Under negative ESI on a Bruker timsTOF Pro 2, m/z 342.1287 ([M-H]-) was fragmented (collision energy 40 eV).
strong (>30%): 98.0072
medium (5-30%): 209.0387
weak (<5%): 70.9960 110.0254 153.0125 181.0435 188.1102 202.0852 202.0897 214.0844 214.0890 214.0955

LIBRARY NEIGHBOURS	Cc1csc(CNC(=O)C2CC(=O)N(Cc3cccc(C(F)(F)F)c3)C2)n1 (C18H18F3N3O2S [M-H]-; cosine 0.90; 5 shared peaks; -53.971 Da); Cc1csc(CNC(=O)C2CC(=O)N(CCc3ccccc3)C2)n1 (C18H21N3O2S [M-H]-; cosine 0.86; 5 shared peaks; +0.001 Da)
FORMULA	C18H21N3O2S
SMILES	Cc1ccc(CN2CC(C(=O)NCc3nc(C)cs3)CC2=O)cc1
